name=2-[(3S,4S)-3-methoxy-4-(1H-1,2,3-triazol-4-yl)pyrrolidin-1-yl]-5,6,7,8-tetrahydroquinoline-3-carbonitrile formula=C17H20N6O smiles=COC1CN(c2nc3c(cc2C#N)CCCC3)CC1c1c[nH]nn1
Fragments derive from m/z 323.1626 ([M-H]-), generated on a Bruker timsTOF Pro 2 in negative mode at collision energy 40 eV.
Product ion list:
strong (>30%): 172.0879 196.0881 222.1034 236.1195 291.1370
medium (5-30%): 80.0496 94.0412 106.0397 118.0406 123.0441 138.0680 171.0923 208.0881 209.1082 249.1144 262.1227 263.1281 323.1615
weak (<5%): 105.0471 237.1147
